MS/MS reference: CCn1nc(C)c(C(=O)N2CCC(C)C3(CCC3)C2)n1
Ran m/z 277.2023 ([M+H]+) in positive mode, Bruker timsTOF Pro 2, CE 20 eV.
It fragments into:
#m/z	I (%)	annotation
277.2027	100	C15H25N4O+
167.0939	21	C7H11N4O+
155.0936	5	C6H11N4O+
138.0670	86	C6H8N3O+
123.1175	3	C9H15+
81.0707	4	C6H9+
